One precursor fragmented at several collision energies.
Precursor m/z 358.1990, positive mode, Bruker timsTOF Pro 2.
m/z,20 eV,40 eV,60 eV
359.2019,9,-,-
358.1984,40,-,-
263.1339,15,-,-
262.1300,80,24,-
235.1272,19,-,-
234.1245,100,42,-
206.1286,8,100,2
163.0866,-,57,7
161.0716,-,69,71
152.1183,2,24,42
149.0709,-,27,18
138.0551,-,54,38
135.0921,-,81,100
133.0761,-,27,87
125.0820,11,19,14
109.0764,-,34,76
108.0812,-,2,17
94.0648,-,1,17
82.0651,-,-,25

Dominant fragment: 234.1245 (C12H16N3O2+) at low energy, 135.0921 (C8H11N2+) at high energy.
Which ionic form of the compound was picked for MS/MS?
[M+H]+
Peak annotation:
262.1300 C12H16N5O2+, 234.1245 C12H16N3O2+, 206.1286 C11H16N3O+, 163.0866 C9H11N2O+, 161.0716 C9H9N2O+, 152.1183 C8H14N3+, 149.0709 C8H9N2O+, 138.0551 C7H8NO2+
Chemical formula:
C17H23N7O2
Proposed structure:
CCN1C(=O)CC(C(=O)N2CCn3cnnc3C2)C1c1cnn(C)c1C
